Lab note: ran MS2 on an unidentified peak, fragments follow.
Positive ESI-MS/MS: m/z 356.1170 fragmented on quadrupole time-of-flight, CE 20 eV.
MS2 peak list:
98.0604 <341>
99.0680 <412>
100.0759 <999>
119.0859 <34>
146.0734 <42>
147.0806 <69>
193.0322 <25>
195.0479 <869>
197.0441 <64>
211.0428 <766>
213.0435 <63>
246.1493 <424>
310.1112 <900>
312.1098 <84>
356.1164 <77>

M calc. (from [M+H]+): 356.1170 - 1.0073 = 355.1097 Da
Candidates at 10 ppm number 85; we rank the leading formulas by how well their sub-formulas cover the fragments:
C16H21NO6S +2.2 ppm, 98%
C14H15F2N5O4 +1.4 ppm, 92%
C17H14FN5O3 +4.7 ppm, 89%
Scoring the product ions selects C16H21NO6S (mass error +2.2 ppm, RDBE 7).
Proposed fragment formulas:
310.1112 C15H20NO4S+, loss of formic acid (or H2O + CO) (CH2O2)
211.0428 C10H11O3S+, loss of C6H11NO3
195.0479 C10H11O2S+, loss of C6H11NO4
147.0806 C10H11O+, loss of C6H11NO5S
146.0734 C10H10O+, loss of C6H12NO5S
119.0859 C9H11+, loss of C7H11NO6S
100.0759 C5H10NO+, loss of C11H12O5S
99.0680 C5H9NO+, loss of C11H13O5S
98.0604 C5H8NO+, loss of C11H14O5S
Taken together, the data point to (2R,3S)-4-[(2,2-dimethyl-2,3-dihydro-1-benzofuran-7-yl)sulfonyl]-2-methylmorpholine-3-carboxylic acid (C16H21NO6S; CC1OCCN(S(=O)(=O)c2cccc3c2OC(C)(C)C3)C1C(=O)O).
